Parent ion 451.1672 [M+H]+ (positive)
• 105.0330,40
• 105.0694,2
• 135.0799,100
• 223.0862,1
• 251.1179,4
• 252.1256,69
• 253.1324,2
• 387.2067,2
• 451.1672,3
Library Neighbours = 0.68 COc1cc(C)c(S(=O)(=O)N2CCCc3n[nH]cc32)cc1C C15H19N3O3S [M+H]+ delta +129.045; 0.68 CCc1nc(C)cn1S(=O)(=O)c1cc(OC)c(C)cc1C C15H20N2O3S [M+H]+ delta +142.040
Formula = C25H26N2O4S
Fragments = 251.1179 C16H15N2O+; 135.0799 C9H11O+; 105.0330 C7H5O+
Diagnostic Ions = 105.0330 = benzoyl
Groups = amide; methoxy; aniline nitrogen; sulfonamide; benzene ring
Smiles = COc1ccc(CCS(=O)(=O)Nc2ccc3c(c2)N(C(=O)c2ccccc2)CCC3)cc1
Instrument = Orbitrap ID-X
Collision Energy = NCE 30%
